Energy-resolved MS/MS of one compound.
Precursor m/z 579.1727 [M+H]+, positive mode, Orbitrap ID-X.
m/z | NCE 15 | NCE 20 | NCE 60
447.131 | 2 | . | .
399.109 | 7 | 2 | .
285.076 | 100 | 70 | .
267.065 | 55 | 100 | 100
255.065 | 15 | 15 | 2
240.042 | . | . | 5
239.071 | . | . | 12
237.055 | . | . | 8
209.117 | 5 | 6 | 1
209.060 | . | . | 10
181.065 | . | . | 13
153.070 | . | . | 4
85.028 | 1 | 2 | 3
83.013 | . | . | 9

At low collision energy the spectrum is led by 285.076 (C16H13O5+); at high energy, 267.065 (C16H11O4+) takes over.
Question: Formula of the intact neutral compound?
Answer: C27H30O14
Question: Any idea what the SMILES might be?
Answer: COc1c(CO)c(OC2OC(COC3OCC(O)C(O)C3O)C(O)C(O)C2O)cc2c1C(=O)c1ccccc1C2=O
Question: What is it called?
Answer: damnacanthol-3-O-beta-primeveroside
